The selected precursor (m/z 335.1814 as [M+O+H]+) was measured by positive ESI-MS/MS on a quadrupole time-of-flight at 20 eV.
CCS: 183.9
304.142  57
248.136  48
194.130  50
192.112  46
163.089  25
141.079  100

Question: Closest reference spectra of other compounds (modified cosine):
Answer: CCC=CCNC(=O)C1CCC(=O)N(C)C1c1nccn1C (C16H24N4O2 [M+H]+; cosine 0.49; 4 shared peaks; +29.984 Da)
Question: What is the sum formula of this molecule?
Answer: C15H22N6O2
Question: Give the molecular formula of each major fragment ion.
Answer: 194.130 C10H16N3O+; 192.112 C10H14N3O+; 141.079 C5H9N4O+
Question: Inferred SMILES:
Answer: n1cnn(C(C)C(=O)NC2CCCOC2c2cnn(CC)c2)c1
